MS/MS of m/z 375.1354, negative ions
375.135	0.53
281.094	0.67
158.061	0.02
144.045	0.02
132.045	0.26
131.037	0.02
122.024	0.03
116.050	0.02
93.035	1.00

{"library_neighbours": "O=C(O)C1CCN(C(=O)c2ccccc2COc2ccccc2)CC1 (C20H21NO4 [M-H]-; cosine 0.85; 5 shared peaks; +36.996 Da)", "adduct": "[M-H]-", "formula": "C22H20N2O4", "rdbe": "14", "smiles": "O=C(NCCN1C(=O)Cc2ccccc21)c1occc1COc1ccccc1", "name": "N-[2-(2-oxo-2,3-dihydro-1H-indol-1-yl)ethyl]-3-(phenoxymethyl)furan-2-carboxamide", "instrument": "Bruker timsTOF Pro 2", "collision_energy": "stepped 20/40/60 eV", "ccs": "191.9"}
